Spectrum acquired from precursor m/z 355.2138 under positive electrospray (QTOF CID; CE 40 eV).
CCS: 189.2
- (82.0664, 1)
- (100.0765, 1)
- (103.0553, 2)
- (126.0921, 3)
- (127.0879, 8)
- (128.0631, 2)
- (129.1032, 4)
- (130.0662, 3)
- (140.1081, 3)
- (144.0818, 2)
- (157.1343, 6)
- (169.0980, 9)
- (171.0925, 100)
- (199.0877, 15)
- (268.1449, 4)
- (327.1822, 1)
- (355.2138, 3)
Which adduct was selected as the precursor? [M+H]+
Formulas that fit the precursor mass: C20H26N4O2 (+2.7 ppm), C16H34O6S (-3.1 ppm), C20H34OS2 (+4.0 ppm); 37 CHNOPSFCl formulas within 10 ppm
What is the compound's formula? C20H26N4O2
Q: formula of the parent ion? C20H27N4O2+
Major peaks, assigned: 199.0877 C12H11N2O+; 171.0925 C11H11N2+; 169.0980 C8H13N2O2+; 157.1343 C8H17N2O+; 127.0879 C6H11N2O+
Groups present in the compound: amide; tertiary amine; benzene ring; morpholine; pyrrolidine; pyrazole
Tentative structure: Cc1nn(CC(=O)N2CCC(N3CCOCC3)C2)cc1-c1ccccc1
